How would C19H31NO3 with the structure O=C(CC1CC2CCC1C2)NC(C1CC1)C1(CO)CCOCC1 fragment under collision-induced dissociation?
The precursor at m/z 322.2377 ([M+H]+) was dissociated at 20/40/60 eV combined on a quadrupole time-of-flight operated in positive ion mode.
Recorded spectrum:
mz = [322.2390,154.1234,95.0862,256.0805,79.0551,93.0705,139.1124,91.0550,105.0706,109.1019,107.0862,121.1018,151.1123,77.0392,81.0707,304.2280,186.1499,169.1231,133.1019]
intensity = [100,81,45,22,22,20,20,20,19,17,15,15,12,12,12,11,11,11,9]
annotation = ["C19H32NO3+","C9H16NO+","C7H11+","","C6H7+","C7H9+","C9H15O+","C7H7+","C8H9+","C8H13+","C8H11+","C9H13+","C10H15O+","C6H5+","C6H9+","C19H30NO2+","C10H20NO2+","C10H17O2+","C10H13+"]
CCS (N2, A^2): 180.7
